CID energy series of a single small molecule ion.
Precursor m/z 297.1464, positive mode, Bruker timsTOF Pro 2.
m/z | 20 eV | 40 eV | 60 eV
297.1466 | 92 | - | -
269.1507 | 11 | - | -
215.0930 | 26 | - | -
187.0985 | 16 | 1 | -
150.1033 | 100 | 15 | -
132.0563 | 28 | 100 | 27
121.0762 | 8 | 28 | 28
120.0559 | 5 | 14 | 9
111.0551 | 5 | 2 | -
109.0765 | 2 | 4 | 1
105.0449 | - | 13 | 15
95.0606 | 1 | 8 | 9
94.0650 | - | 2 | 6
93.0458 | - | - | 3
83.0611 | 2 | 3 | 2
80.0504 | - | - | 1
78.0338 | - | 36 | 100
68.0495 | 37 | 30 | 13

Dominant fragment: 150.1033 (C8H12N3+) at low energy, 78.0338 (C5H4N+) at high energy.
Question: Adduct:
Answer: [M+H]+
Question: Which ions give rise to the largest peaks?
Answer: 269.1507 C14H17N6+; 215.0930 C11H11N4O+; 187.0985 C10H11N4+; 150.1033 C8H12N3+; 132.0563 C7H6N3+; 121.0762 C7H9N2+; 120.0559 C6H6N3+; 105.0449 C6H5N2+
Question: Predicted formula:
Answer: C15H16N6O
Question: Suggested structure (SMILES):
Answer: Cc1cnn(C2CN(Cc3nc(-c4cccnc4)no3)C2)c1
